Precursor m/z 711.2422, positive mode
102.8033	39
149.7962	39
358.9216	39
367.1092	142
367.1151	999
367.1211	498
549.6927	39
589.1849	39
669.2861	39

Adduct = [2M+Na]+
Formula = C15H16F4N4O
Fragments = 367.1151 C15H16F4N4NaO+
Instrument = Bruker timsTOF Pro 2
Collision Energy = 40 eV
Ccs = 254.1
